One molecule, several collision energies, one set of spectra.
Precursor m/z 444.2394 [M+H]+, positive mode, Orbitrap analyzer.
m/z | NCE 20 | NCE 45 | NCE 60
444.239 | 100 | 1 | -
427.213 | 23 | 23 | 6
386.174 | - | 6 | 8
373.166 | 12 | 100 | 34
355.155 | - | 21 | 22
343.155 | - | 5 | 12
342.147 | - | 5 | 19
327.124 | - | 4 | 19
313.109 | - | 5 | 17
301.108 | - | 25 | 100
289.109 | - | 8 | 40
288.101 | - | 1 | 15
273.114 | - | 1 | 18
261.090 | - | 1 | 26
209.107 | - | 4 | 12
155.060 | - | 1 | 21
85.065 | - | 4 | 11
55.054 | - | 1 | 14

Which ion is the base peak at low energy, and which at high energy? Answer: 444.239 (C26H30N5O2+) and 301.108 (C18H13N4O+), respectively.
Formula	C26H29N5O2
Smiles	CC1(COc2ccc3c(c2)ncn3-c2ccc3cccc(N4CCC(N)CC4)c3n2)COC1
Name	Crenolanib
